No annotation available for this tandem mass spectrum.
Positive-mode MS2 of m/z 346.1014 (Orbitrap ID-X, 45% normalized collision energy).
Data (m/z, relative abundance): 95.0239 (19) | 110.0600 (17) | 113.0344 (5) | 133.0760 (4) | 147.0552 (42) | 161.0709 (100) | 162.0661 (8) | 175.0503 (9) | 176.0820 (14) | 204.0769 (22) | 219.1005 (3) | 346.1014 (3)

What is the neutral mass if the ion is [M+H]+? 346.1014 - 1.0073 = 345.0941 Da.
Against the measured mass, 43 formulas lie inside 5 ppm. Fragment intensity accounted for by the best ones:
C14H14F3N3O4 +1.4 ppm, 100%
C17H16FN3O2S -1.7 ppm, 100%
C10H16N7O5P -2.7 ppm, 100%
C11H16ClN7O4 -3.2 ppm, 100%
C12H19N5O3S2 +3.5 ppm, 100%
Fragment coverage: C17H16FN3O2S equals C14H14F3N3O4. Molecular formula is C17H16FN3O2S (-1.7 ppm, RDBE 11).
Observed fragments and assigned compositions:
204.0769 C10H10N3O2+, loss of C7H7FS
176.0820 C9H10N3O+, loss of C8H7FOS
175.0503 C9H7N2O2+, loss of C8H10FNS
162.0661 C8H8N3O+, loss of C9H9FOS
161.0709 C9H9N2O+, loss of C8H8FNOS
147.0552 C8H7N2O+, loss of C9H10FNOS
110.0600 C6H8NO+, loss of C11H9FN2OS
Which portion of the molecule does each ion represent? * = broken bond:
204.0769 *C(=O)NCc1ccc(-c2ccnn2C)o1
176.0820 *NCc1ccc(-c2ccnn2C)o1
162.0661 *NCc1ccc(-c2ccnn2*)o1
161.0709 *Cc1ccc(-c2ccnn2C)o1
This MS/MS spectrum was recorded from Cn1nccc1-c1ccc(CNC(=O)CSc2ccc(F)cc2)o1, which has the formula C17H16FN3O2S.
